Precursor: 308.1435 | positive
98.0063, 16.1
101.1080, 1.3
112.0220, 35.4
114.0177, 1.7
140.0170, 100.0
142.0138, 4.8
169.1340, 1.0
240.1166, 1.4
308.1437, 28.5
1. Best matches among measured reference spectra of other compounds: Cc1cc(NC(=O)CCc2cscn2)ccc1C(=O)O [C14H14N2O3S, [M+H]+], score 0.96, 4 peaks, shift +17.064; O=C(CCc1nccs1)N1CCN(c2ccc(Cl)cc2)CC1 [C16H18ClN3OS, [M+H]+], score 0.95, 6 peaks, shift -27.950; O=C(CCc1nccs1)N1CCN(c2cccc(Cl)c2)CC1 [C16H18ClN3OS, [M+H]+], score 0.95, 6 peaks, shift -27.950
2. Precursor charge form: [M+H]+
3. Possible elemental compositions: C9H20F3N3O5 (+2.3 ppm), C15H21N3O2S (+2.5 ppm), C14H23ClFNO3 (+3.8 ppm), C10H21F4N3OS (+6.8 ppm); 31 CHNOPSFCl formulas within 10 ppm
4. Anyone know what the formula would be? C15H21N3O2S
5. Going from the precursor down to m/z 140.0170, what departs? C9H16N2O
6. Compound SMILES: N1(C(=O)C2CC2)CCCN(C(=O)CCc2nccs2)CC1
7. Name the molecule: 1-(4-cyclopropanecarbonyl-1,4-diazepan-1-yl)-3-(1,3-thiazol-2-yl)propan-1-one
8. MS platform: Bruker timsTOF Pro 2
9. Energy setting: 20/40/60 eV combined
10. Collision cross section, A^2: 163.9
